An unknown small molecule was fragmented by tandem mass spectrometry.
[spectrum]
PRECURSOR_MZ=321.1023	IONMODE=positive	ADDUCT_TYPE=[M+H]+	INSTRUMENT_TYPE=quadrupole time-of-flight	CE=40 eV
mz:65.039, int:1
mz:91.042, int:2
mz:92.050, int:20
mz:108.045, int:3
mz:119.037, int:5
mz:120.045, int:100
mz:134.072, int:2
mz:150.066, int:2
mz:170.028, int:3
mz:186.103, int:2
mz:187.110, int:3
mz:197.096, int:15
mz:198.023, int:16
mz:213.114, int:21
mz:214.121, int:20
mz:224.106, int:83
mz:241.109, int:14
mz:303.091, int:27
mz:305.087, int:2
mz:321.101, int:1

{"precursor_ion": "C14H17N4O3S+", "formula": "C14H16N4O3S", "groups": "amide; aniline nitrogen; sulfonamide; benzene ring; pyrazole", "smiles": "CS(=O)(=O)Nc1cccc(C(=O)Nc2cc3n(n2)CCC3)c1"}
